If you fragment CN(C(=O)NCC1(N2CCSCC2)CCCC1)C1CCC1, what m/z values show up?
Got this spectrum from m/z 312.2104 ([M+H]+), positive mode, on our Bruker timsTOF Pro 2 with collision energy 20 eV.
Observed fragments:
#1 104.0534 3 [C4H10NS+]
#2 112.0762 10 [C6H10NO+]
#3 209.1656 91 [C12H21N2O+]
#4 227.1223 32 [C11H19N2OS+]
#5 312.2112 100 [C16H30N3OS+]
